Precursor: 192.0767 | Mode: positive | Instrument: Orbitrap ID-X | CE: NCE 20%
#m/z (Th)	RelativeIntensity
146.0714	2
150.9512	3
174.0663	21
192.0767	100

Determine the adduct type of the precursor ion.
[M+H]+
Exact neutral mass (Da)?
191.0695
Can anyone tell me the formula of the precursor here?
C9H10N3O2+
Product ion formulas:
174.0663 C9H8N3O+
Which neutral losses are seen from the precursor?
H2O (water) to 174.0663
Empirical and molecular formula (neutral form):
C9H9N3O2
Rings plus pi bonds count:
7
Functional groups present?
carboxylic acid; pyrazole; pyrimidine
Any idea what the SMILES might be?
Cc1nc2ccnn2c(C)c1C(=O)O
